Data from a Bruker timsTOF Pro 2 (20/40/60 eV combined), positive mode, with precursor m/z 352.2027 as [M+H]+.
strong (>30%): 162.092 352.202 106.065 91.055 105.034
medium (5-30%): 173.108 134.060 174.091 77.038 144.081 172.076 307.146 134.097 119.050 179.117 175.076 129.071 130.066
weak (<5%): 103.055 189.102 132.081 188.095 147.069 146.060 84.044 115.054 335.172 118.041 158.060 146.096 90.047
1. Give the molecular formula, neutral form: C21H25N3O2
2. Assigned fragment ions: 173.108 C11H13N2+, 162.092 C10H12NO+, 106.065 C7H8N+, 105.034 C7H5O+, 91.055 C7H7+
3. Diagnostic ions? 105.034 = benzoyl; 91.055 = benzyl/tropylium; 77.038 = phenyl
4. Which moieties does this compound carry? amide, lactam, tertiary amine, benzene ring
5. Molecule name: rac-4-[(dimethylamino)methyl]-N-[(2R,3S)-6-oxo-2-phenylpiperidin-3-yl]benzamide
6. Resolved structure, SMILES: c1cc(C(=O)NC2CCC(=O)NC2c2ccccc2)ccc1CN(C)C
